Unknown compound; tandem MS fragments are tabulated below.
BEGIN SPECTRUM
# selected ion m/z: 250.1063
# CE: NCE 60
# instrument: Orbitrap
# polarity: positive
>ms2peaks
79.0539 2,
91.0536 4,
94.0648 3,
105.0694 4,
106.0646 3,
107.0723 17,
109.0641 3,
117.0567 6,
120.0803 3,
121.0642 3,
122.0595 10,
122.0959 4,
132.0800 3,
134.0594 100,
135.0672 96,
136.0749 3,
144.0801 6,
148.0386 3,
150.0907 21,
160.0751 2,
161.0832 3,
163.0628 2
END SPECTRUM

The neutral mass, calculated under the [M+H]+ assumption, is 250.1063 - 1.0073 = 249.0990 Da.
There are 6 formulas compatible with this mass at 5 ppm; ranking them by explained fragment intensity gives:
C13H15NO4 -4.4 ppm, 98%
C7H16N5O3P -0.2 ppm, 97%
C11H17F2NOS -3.5 ppm, 58%
C14H16FNS +1.1 ppm, 18%
Parsimony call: C13H15NO4 (-4.4 ppm, RDBE 7) beats C7H16N5O3P, which covers the fragments equally but needs more heteroatom kinds.
So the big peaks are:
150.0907 C9H12NO+, loss of C4H4O3
144.0801 C10H10N+, loss of C3H6O4
135.0672 C8H9NO+, loss of C5H7O3
134.0594 C8H8NO+, loss of C5H8O3
122.0595 C7H8NO+, loss of C6H8O3
117.0567 C8H7N+, loss of C5H9O4
107.0723 C7H9N+, loss of C6H7O4
Which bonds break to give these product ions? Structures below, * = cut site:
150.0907 *CN(*)c1cc(C)ccc1OC
135.0672 *N(*)c1cc(C)ccc1OC
134.0594 *N(*)c1cc(C)ccc1OC
Our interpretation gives 1-(2-methoxy-5-methylphenyl)-5-oxopyrrolidine-3-carboxylic acid (C13H15NO4): COc1ccc(C)cc1N1CC(C(=O)O)CC1=O
